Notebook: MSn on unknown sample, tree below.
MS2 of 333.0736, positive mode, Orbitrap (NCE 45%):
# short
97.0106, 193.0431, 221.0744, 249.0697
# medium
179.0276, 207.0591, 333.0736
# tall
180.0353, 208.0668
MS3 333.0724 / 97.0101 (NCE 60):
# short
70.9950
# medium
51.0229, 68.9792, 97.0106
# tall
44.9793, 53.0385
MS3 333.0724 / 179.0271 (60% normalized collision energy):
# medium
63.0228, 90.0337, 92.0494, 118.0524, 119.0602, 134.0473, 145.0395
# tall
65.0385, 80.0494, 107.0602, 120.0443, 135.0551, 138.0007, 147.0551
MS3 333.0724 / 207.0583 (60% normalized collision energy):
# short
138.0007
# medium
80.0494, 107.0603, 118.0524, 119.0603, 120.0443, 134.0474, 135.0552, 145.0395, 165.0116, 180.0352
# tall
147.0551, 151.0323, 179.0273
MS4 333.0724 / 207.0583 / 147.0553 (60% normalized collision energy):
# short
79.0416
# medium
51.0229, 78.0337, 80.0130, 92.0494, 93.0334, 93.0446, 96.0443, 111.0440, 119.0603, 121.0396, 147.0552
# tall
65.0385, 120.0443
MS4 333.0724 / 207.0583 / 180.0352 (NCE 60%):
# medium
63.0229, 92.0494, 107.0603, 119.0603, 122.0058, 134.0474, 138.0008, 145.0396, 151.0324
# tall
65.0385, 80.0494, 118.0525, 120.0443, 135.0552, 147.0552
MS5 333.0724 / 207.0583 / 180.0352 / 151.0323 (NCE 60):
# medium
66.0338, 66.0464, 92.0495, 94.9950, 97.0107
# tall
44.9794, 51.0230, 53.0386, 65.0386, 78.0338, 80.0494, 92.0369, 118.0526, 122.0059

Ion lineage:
C16H17N2O2S2+, minus C11H12N2O2S gives C5H5S+
C16H17N2O2S2+, minus C8H10OS gives C8H7N2OS+
C16H17N2O2S2+, minus C6H6OS gives C10H11N2OS+, minus C2H4S gives C8H7N2O+
C16H17N2O2S2+, minus C6H6OS gives C10H11N2OS+, minus C2H3 gives C8H8N2OS+, minus CHO gives C7H7N2S+
Which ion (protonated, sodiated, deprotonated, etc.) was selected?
[M+H]+
What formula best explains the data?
C16H16N2O2S2
Translate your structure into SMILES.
CCOc1ccc2c(c1)nc(SCC(=O)c1cccs1)n2C
What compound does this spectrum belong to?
2-[(5-ethoxy-1-methyl-1H-benzimidazol-2-yl)sulfanyl]-1-(2-thienyl)ethanone
